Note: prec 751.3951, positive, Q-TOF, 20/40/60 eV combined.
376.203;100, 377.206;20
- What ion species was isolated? [2M+H]+
- If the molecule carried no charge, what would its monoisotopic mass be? 375.1947
- Anyone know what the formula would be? C23H25N3O2
- Total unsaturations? 13
